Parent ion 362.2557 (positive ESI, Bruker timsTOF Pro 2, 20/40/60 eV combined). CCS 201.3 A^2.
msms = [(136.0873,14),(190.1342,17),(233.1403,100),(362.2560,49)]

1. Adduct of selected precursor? [M+H]+
2. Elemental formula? C19H31N5O2
3. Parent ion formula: C19H32N5O2+
4. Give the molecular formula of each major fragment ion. 233.1403 C12H17N4O+; 190.1342 C11H16N3+; 136.0873 C7H10N3+
5. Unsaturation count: 7
6. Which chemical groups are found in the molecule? urea; piperidine; pyrrolidine; pyrimidine
7. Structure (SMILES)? CCOCC1CCN(C(=O)NC2CCN(c3cc(C)nc(C)n3)CC2)C1
